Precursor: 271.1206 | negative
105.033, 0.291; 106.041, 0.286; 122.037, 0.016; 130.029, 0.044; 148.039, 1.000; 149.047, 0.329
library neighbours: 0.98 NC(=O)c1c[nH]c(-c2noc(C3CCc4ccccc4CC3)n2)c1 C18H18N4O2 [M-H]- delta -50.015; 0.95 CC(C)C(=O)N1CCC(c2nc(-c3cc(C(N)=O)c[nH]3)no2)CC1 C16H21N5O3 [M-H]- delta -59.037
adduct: [M-H]-
formula: C14H16N4O2
smiles: o1nc(-c2cc(C(N)=O)c[nH]2)nc1C1CC2CCC1C2
instrument: Bruker timsTOF Pro 2
collision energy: 40 eV
ccs: 170.2
